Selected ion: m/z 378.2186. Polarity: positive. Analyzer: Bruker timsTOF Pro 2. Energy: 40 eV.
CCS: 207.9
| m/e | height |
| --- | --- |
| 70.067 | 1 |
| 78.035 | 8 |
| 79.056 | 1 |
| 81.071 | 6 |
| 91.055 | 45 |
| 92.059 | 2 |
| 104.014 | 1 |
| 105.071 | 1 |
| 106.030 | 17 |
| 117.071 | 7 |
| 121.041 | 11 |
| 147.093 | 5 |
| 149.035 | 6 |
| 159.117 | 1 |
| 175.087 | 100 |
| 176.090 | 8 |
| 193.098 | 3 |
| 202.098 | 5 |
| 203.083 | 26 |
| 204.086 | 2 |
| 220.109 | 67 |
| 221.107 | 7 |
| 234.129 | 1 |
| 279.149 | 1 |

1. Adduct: [M+H]+
2. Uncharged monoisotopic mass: 377.2103
3. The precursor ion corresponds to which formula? C23H28N3O2+
4. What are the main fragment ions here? 221.107 C15H13N2+, 220.109 C11H14N3O2+, 203.083 C11H11N2O2+, 175.087 C10H11N2O+, 121.041 C6H5N2O+, 106.030 C6H4NO+, 91.055 C7H7+, 78.035 C5H4N+
5. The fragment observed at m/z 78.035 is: C5H4N+
6. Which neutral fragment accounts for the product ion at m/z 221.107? C8H15NO2
7. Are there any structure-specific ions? 91.055 = benzyl/tropylium
8. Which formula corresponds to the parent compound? C23H27N3O2
9. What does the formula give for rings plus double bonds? 12
10. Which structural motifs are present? amide, benzene ring, pyridine, pyrrolidine
11. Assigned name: N-(4-phenylcyclohexyl)-6-(pyrrolidine-1-carbonyl)pyridine-2-carboxamide
12. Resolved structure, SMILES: c1cc(C(=O)NC2CCC(c3ccccc3)CC2)nc(C(=O)N2CCCC2)c1
